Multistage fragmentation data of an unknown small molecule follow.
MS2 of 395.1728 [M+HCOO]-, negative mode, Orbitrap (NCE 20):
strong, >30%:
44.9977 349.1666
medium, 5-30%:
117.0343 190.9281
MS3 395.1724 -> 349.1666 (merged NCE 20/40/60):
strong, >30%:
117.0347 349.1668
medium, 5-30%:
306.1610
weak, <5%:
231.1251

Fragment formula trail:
C21H23N4O4- -(CH2O2)-> C20H21N4O2-
{"formula": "C20H22N4O2", "smiles": "Cc1cc(N2CCC(NC(=O)c3cc4ccccc4o3)CC2)nc(C)n1"}
